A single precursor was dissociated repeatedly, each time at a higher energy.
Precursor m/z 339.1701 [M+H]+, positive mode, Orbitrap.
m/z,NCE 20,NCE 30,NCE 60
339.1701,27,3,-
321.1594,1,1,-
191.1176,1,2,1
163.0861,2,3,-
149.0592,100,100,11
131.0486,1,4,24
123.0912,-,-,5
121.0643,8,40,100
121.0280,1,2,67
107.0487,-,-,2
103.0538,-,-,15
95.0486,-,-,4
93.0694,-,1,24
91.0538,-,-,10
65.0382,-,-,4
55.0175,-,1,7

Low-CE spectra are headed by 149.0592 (C9H9O2+); high-CE spectra are headed by 121.0643 (C8H9O+).
1. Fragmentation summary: 149.0592 C9H9O2+; 131.0486 C9H7O+; 121.0643 C8H9O+; 121.0280 C7H5O2+; 103.0538 C8H7+; 93.0694 C7H9+; 91.0538 C7H7+
2. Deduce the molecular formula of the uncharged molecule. C20H22N2O3
3. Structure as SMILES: C1(C(=O)Nc2cccc(NC(=O)c3ccccc3OCC)c2C)CC1
4. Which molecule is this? N-{3-[(cyclopropylcarbonyl)amino]-2-methylphenyl}-2-ethoxybenzamide
